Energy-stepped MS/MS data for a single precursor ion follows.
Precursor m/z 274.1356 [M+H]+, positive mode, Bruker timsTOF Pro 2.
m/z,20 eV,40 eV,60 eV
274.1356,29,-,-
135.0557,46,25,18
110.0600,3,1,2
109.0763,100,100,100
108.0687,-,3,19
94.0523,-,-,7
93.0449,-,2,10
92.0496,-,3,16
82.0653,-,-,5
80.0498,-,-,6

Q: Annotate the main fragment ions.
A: 135.0557 C7H7N2O+; 109.0763 C6H9N2+; 108.0687 C6H8N2+; 93.0449 C5H5N2+; 92.0496 C6H6N+
Q: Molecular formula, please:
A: C15H16FN3O
Q: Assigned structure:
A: Cc1cnccc1NC(=O)NCCc1cccc(F)c1
